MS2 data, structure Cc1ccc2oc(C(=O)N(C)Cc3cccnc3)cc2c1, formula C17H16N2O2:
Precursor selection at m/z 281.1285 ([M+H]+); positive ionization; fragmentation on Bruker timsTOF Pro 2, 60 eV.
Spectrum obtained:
# MZ  RelativeIntensity  ion
103.055  100.0  C8H7+
159.045  38.5  C10H7O2+
77.039  29.9  C6H5+
156.045  27.4  C10H6NO+
93.058  26.1  C6H7N+
157.052  18.9  C10H7NO+
92.050  13.0  C6H6N+
94.065  11.0  C6H8N+
107.061  9.7  C6H7N2+
80.050  7.9  C5H6N+
129.058  7.9  C9H7N+
102.047  6.0  C8H6+
CCS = 174.9
